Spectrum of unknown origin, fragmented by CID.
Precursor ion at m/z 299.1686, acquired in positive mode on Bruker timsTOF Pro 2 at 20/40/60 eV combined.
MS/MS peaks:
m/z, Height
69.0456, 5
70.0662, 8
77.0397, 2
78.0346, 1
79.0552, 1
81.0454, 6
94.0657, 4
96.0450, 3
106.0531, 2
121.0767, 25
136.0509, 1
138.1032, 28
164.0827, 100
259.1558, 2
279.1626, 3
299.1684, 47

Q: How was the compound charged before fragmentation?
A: [M+H]+
Q: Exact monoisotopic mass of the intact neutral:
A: 298.1605
Q: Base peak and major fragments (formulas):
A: 279.1626 C14H20FN4O+, 164.0827 C8H10N3O+, 96.0450 C5H6NO+, 94.0657 C6H8N+, 70.0662 C4H8N+, 69.0456 C3H5N2+
Q: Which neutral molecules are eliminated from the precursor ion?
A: FH (hydrogen fluoride) to 279.1626
Q: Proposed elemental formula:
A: C14H20F2N4O
Q: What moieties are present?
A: urea, pyrrolidine, pyrazole
Q: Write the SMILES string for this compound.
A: O=C(NCC1CCCC1(F)F)N1CCC(n2cccn2)C1
